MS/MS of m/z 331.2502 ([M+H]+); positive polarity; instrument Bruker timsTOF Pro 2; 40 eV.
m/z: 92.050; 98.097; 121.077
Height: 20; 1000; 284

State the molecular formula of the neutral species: C19H30N4O
Assigned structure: O=C(CN(Cc1ccccn1)C1CCCNCC1)NCC1CCC1
